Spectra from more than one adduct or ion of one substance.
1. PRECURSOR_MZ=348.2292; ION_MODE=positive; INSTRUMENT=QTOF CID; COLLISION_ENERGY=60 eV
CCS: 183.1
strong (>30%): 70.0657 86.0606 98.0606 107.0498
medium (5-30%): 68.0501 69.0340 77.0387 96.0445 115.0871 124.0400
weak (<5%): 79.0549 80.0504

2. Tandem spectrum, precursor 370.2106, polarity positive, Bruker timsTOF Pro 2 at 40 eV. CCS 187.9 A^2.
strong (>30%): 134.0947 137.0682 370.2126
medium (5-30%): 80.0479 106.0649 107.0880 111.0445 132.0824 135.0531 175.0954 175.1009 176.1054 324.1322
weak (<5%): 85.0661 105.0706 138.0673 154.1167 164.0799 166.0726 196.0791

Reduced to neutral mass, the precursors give 347.2219 from 348.2292 as [M+H]+, 347.2214 from 370.2106 as [M+Na]+.
- State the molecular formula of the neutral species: C19H29N3O3
- Product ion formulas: from the [M+H]+ precursor, 107.0498 C7H7O+; 98.0606 C5H8NO+; 86.0606 C4H8NO+; 70.0657 C4H8N+; 69.0340 C4H5O+
- SMILES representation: CC(CCc1ccc(OC(C)C)cc1)NC(=O)N1CCC(C(N)=O)C1
